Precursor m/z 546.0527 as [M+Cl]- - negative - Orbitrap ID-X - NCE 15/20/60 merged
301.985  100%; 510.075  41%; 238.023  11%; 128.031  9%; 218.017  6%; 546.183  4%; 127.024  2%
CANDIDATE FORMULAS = C24H21ClF3NO4S (+0.2 ppm), C23H20ClF2NO8 (-2.4 ppm), C19H24ClFNO10P (+4.4 ppm); 263 CHNOPSFCl formulas within 5 ppm
FORMULA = C24H21ClF3NO4S
PRECURSOR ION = C24H21Cl2F3NO4S-
SMILES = CC(c1ccc(F)cc1CCCC(=O)O)N(c1cc(F)ccc1F)S(=O)(=O)c1ccc(Cl)cc1
